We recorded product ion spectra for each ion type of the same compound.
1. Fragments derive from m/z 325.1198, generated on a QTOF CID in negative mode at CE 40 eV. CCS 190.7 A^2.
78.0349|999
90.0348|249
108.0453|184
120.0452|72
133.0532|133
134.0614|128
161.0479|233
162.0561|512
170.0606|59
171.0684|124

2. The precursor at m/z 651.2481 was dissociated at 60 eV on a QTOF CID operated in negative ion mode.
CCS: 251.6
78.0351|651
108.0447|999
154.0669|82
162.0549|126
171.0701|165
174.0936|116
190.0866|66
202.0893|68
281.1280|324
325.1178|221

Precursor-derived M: 326.1271 from 325.1198 as [M-H]-; 326.1277 from 651.2481 as [2M-H]-.
Suggest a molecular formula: C18H18N2O4
Which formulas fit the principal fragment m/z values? from the [M-H]- precursor, 162.0561 C9H8NO2-, 161.0479 C9H7NO2-, 108.0453 C6H6NO-, 90.0348 C6H4N-, 78.0349 C5H4N-
Elucidated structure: O=C(O)c1ccc(C(=O)N2CCC(OCc3ccncc3)C2)cc1
Putative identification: 4-{3-[(pyridin-4-yl)methoxy]pyrrolidine-1-carbonyl}benzoic acid
